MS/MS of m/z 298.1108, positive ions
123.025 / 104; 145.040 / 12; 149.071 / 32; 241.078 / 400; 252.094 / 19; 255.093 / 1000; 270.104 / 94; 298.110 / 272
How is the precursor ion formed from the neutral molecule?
[M+H]+
Monoisotopic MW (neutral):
297.1026
Formulas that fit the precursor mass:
C12H21F2NOS2 (+0.9 ppm), C15H12FN5O (+3.1 ppm), C8H20N5O3PS (+3.6 ppm), C10H15N7O2S (+9.2 ppm); 32 CHNOPSFCl formulas within 10 ppm
Give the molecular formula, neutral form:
C15H12FN5O
Annotated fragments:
123.025 C7H4FO+
Molecular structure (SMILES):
Cn1nnnc1-c1cccc(NC(=O)c2ccccc2F)c1
Which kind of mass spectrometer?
Bruker timsTOF Pro 2
Collision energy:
20 eV
CCS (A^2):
170.3
